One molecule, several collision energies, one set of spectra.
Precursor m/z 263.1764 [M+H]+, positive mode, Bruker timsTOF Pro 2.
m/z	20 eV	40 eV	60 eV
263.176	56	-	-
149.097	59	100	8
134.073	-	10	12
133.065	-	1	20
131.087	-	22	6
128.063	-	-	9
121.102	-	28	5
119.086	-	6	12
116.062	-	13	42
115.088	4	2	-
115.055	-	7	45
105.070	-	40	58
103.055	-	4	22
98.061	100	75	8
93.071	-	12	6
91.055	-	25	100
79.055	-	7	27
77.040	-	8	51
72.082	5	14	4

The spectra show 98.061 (C5H8NO+) as the strongest signal at low energy, with 91.055 (C7H7+) taking its place at high energy.
{"fragments": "149.097 C10H13O+, 134.073 C9H10O+, 133.065 C9H9O+, 131.087 C10H11+, 121.102 C9H13+, 119.086 C9H11+, 116.062 C9H8+, 115.055 C9H7+", "formula": "C15H22N2O2", "smiles": "Cc1cc(CCNC(=O)N2CCCC2)cc(C)c1O"}
